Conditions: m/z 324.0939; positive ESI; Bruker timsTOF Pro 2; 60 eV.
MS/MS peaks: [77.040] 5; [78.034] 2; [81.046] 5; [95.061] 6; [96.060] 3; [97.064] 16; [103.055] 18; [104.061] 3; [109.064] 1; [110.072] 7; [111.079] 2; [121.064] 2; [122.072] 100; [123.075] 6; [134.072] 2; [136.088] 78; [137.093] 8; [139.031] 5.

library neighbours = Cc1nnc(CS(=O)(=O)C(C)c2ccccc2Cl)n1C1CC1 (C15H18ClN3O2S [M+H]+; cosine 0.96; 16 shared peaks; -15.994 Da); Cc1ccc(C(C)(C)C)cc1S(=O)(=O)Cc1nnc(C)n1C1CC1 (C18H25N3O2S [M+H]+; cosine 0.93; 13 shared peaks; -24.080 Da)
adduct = [M+H]+
formula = C15H18ClN3OS
precursor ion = C15H19ClN3OS+
smiles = c1cc(C(C)S(=O)Cc2nnc(C)n2C2CC2)ccc1Cl
name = 3-{[1-(4-chlorophenyl)ethanesulfinyl]methyl}-4-cyclopropyl-5-methyl-4H-1,2,4-triazole
